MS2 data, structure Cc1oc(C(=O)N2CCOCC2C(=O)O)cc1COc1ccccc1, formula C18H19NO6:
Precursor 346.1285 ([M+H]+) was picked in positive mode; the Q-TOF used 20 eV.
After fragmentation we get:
{"peak_list": [[86.0601, 95, "C4H8NO+"], [206.0818, 29, "C11H12NO3+"], [215.0710, 1000, "C13H11O3+"], [252.0873, 98, "C12H14NO5+"], [300.1234, 168, "C17H18NO4+"], [346.1284, 111, "C18H20NO6+"]]}
CCS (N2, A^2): 182.7
